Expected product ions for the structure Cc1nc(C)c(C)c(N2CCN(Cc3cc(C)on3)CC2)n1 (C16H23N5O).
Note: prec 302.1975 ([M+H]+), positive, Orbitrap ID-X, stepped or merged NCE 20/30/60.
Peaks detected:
strong (>30%): 164.118 [C9H14N3+] 302.197 [C16H24N5O+]
medium (5-30%): 137.107 [C8H13N2+] 150.102 [C8H12N3+] 205.145 [C11H17N4+] 219.160 [C12H19N4+]
